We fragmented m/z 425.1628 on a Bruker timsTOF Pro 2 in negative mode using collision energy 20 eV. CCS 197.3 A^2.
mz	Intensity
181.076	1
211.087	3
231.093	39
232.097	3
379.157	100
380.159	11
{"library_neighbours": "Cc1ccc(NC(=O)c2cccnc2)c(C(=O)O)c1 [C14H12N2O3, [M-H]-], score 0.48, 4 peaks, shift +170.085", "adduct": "[M+HCOO]-", "formula": "C21H21FN4O2", "name": "(2S,3S)-2-[1-(2-fluorophenyl)-1H-pyrazol-4-yl]-N-[1-(pyridin-3-yl)ethyl]oxolane-3-carboxamide", "smiles": "c1cccc(F)c1-n1cc(C2OCCC2C(=O)NC(C)c2cccnc2)cn1"}
